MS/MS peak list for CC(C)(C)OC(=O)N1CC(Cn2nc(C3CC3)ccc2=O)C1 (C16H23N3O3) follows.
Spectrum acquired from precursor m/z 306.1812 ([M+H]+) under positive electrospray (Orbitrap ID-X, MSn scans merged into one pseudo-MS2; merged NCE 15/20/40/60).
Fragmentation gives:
67.0541  6% | 70.0650  6% | 92.0494  4% | 93.0572  6% | 95.0490  7% | 121.0521  5% | 137.0709  8% | 149.0708  12% | 177.1022  10% | 189.1021  26%
206.1287  11% | 250.1184  100%
